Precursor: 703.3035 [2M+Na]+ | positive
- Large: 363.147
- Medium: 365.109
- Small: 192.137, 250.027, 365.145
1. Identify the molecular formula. C15H24N4O3S
2. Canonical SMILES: CN(C)S(=O)(=O)c1ccc(NC(=O)N2CC(C(C)(C)C)C2)nc1
3. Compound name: 3-tert-butyl-N-[5-(dimethylsulfamoyl)pyridin-2-yl]azetidine-1-carboxamide
4. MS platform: Bruker timsTOF Pro 2
5. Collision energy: 40 eV
6. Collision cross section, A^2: 263.3
